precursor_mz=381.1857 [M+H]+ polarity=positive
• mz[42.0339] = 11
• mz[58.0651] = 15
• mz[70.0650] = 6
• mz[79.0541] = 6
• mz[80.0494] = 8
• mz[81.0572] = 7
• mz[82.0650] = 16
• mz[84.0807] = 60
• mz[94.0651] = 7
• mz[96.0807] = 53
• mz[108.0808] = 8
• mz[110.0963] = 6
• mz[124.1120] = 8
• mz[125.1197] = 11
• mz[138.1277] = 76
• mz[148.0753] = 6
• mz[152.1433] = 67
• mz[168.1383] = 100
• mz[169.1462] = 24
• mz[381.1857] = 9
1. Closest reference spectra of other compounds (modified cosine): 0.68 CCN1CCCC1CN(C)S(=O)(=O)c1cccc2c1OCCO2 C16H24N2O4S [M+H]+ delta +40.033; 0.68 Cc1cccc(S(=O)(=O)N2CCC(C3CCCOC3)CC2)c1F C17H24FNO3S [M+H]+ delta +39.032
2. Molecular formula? C19H28N2O4S
3. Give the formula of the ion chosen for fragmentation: C19H29N2O4S+
4. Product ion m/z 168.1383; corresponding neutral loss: C9H11NO3S
5. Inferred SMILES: CC(=O)Nc1cc(S(=O)(=O)N2CCCC(CC3CCOC3)C2)ccc1C
6. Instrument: Orbitrap ID-X, MSn scans merged into one pseudo-MS2
7. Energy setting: NCE 20/30/40/60 merged
